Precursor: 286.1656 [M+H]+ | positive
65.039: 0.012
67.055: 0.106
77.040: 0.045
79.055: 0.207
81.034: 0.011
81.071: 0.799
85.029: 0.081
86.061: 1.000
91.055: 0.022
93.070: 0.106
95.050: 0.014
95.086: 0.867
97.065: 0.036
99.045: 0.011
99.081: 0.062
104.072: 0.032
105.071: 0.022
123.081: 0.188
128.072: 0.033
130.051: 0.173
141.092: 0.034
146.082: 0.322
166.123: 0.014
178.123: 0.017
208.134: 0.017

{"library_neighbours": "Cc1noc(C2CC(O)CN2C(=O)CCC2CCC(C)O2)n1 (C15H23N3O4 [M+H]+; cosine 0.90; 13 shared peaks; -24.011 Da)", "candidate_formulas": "C14H23NO5 (+2.5 ppm), C12H25F2NO2S (+3.2 ppm), C8H24N5O4P (+6.1 ppm), C12H20FN5O2 (-6.2 ppm); 13 CHNOPSFCl formulas within 10 ppm", "formula": "C14H23NO5", "precursor_ion": "C14H24NO5+", "fragments": "95.086 C7H11+, 86.061 C4H8NO+, 81.071 C6H9+", "rdbe": "4", "name": "2-{4-[3-(5-methyloxolan-2-yl)propanoyl]morpholin-3-yl}acetic acid", "smiles": "C1CC(CCC(=O)N2CCOCC2CC(=O)O)OC1C", "instrument": "Bruker timsTOF Pro 2", "collision_energy": "40 eV", "ccs": "163.6"}
